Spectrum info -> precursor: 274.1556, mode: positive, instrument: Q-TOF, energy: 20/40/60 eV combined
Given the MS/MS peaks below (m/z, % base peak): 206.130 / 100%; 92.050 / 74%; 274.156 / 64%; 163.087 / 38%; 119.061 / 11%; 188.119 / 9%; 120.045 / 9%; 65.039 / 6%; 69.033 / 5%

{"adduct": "[M+H]+", "formula": "C15H19N3O2", "smiles": "c1(C(=O)N2CCN(C(=O)C3CC3)CC2)cccc(C)n1"}
